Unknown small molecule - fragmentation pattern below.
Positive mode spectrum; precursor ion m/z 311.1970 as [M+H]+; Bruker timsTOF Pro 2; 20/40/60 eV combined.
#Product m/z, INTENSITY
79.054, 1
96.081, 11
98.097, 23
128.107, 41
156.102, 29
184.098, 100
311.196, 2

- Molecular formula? C16H26N2O4
- SMILES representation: COC1CCCCN(CC(=O)N2CC3(CCCOC3)C2)C1=O
